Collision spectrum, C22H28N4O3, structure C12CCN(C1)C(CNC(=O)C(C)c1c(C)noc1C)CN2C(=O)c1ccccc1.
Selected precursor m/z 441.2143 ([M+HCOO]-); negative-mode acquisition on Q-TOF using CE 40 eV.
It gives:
**LARGE** 189.1037,395.2095
**MEDIUM** 83.0501,106.0669,124.0760,395.2215
**SMALL** 275.1533,396.2075
